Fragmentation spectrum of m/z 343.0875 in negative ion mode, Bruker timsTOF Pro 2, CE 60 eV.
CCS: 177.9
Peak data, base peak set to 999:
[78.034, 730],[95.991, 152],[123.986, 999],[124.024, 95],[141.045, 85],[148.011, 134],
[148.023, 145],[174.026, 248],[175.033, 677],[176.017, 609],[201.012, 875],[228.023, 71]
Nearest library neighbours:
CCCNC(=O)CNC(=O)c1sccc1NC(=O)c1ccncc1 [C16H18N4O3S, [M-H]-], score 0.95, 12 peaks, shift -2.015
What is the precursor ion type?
[M-H]-
Formulas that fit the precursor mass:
C10H15F3N4O6 (+1.2 ppm), C16H16N4O3S (+1.4 ppm), C10H19Cl2FN6O2 (+5.0 ppm), C9H16F3N6O3P (-7.5 ppm); 94 CHNOPSFCl formulas within 10 ppm
Identify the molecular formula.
C16H16N4O3S
Ion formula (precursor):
C16H15N4O3S-
Main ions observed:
175.033 C9H7N2S-, 174.026 C9H6N2S-, 123.986 C5H2NOS-, 95.991 C4H2NS-, 78.034 C5H4N-
Predicted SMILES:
O=C(CNC(=O)c1sccc1NC(=O)c1ccncc1)NC1CC1
